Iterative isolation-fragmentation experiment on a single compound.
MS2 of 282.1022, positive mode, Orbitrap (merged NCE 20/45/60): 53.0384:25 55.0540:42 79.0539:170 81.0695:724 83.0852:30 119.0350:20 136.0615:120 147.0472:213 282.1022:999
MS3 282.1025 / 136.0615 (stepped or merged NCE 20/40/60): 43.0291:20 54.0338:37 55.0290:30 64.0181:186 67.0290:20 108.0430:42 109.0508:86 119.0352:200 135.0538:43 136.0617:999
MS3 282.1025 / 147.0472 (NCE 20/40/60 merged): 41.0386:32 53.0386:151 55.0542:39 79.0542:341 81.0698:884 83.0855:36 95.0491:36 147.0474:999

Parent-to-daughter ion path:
C11H16N5O2S+, minus C6H10O2S gives C5H6N5+
C11H16N5O2S+, minus C5H5N5 gives C6H11O2S+
Which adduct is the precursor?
[M+H]+
Elemental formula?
C11H15N5O2S
Best-matching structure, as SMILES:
C1CS(=O)(=O)CCC1CNc1ncnc2[nH]ncc12
